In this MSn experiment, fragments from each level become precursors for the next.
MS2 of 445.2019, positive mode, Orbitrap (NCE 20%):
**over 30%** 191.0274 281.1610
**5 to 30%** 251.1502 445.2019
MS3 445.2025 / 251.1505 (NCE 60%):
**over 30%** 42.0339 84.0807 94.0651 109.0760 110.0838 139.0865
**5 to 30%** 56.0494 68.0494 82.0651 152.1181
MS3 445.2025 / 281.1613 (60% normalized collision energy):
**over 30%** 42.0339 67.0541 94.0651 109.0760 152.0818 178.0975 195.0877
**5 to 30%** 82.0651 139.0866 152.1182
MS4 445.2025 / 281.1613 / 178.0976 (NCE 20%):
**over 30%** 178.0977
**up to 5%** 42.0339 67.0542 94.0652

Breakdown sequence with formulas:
C21H29N6O3S+, minus C9H10N2OS gives C12H19N4O2+
C21H29N6O3S+, minus C8H8N2S gives C13H21N4O3+, minus C4H9NO2 gives C9H12N3O+
{"adduct": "[M+H]+", "formula": "C21H28N6O3S", "smiles": "CCn1c(C2CCN(C(=O)c3sc(-n4cccc4)nc3C)CC2)nn(CCOC)c1=O"}
